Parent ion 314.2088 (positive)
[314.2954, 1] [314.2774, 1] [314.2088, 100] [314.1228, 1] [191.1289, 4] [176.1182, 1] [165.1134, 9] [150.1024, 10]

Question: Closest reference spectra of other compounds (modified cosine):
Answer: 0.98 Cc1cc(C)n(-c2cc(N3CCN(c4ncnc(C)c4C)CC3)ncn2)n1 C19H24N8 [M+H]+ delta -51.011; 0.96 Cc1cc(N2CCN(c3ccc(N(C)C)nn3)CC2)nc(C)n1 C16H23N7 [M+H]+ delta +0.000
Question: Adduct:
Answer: [M+H]+
Question: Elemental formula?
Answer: C16H23N7
Question: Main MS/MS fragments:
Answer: 191.1289 C10H15N4+, 165.1134 C8H13N4+, 150.1024 C8H12N3+
Question: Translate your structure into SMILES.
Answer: CCc1cc(N2CCN(c3ccc(N(C)C)nn3)CC2)ncn1
Question: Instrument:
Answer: Orbitrap ID-X
Question: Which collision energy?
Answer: NCE 20
